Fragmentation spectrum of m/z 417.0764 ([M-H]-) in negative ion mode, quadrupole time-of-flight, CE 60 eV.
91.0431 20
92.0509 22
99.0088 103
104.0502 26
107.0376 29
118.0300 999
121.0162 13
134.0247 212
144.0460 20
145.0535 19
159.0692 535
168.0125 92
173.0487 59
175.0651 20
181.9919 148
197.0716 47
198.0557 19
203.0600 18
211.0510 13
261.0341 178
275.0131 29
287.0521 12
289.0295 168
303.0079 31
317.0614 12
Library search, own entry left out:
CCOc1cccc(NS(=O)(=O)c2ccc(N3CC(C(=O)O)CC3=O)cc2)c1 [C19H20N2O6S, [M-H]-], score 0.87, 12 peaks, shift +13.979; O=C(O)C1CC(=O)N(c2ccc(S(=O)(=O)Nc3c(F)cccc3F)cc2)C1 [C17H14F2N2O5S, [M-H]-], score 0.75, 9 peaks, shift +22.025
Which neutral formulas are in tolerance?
C16H20Cl2F4N2O2 (-0.3 ppm), C19H18N2O7S (+0.5 ppm), C22H20ClFO3S (+7.4 ppm); 272 CHNOPSFCl formulas within 10 ppm
Elemental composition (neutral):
C19H18N2O7S
What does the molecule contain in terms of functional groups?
carboxylic acid, lactam, aniline nitrogen, sulfonamide, benzene ring
Connectivity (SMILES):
O1CCOc2cc(NS(=O)(=O)c3ccc(N4CC(C(=O)O)CC4=O)cc3)ccc21
